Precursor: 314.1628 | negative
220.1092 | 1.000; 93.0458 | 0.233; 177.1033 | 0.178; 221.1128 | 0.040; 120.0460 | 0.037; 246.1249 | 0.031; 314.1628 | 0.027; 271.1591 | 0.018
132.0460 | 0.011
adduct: [M-H]-
candidate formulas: C16H21N5O2 (+1.7 ppm), C14H26N3O3P (-3.5 ppm), C13H25ClF3N3 (+3.7 ppm), C10H23F2N5O4 (-5.5 ppm), C13H27F2NO3S (+6.7 ppm); 24 CHNOPSFCl formulas within 10 ppm
formula: C16H21N5O2
fragments: 220.1092 C11H14N3O2-; 177.1033 C10H13N2O-; 93.0458 C5H5N2-
groups: phenol; aniline nitrogen; urea; benzene ring; piperazine; pyrazole
smiles: c1ccc(N2CCN(C(=O)NC(C)c3cn[nH]c3)CC2)cc1O
name: 4-(3-hydroxyphenyl)-N-[1-(1H-pyrazol-4-yl)ethyl]piperazine-1-carboxamide
instrument: Bruker timsTOF Pro 2
collision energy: stepped 20/40/60 eV
ccs: 183.6
